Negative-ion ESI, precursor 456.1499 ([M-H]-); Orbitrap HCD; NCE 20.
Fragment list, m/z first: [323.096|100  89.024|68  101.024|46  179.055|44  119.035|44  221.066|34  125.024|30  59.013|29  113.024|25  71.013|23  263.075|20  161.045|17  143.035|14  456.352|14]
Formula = C20H27NO11
Smiles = N#CC(OC1OC(COC2OC(CO)C(O)C(O)C2O)C(O)C(O)C1O)c1ccccc1
